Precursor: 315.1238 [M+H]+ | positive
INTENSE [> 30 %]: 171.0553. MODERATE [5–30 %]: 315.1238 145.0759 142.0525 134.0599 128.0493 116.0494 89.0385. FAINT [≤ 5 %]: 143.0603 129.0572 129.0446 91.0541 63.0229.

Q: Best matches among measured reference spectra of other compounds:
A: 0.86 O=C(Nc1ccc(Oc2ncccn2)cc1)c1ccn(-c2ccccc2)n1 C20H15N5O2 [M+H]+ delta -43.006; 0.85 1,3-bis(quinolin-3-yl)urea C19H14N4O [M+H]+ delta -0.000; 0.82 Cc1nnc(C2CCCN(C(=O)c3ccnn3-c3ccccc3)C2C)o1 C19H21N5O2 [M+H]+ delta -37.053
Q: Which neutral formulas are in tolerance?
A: C19H14N4O (-0.8 ppm), C11H16ClFN8 (-1.7 ppm), C12H20F2O7 (-3.8 ppm); 25 CHNOPSFCl formulas within 5 ppm
Q: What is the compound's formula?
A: C19H14N4O
Q: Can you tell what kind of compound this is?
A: Organoheterocyclic compounds > Quinolines and derivatives
Q: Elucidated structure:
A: O=C(Nc1ccc2ncccc2c1)Nc1ccc2ncccc2c1
Q: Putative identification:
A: 1,3-Di-6-quinolylurea
Q: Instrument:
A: Orbitrap ID-X, MSn scans merged into one pseudo-MS2
Q: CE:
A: stepped or merged NCE 20/30/40/60
